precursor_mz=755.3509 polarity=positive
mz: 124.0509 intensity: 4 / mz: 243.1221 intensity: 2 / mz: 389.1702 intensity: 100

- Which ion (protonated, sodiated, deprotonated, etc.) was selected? [2M+Na]+
- Neutral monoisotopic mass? 366.1804
- Molecular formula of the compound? C19H22N6O2
- Which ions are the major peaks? 389.1702 C19H22N6NaO2+, 124.0509 C5H6N3O+
- Structure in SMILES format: O=C(CCn1cncn1)N1CCCCCC1c1noc(-c2ccccc2)n1
- Which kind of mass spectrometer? Bruker timsTOF Pro 2
- Collision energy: 20/40/60 eV combined
- CCS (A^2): 264.5
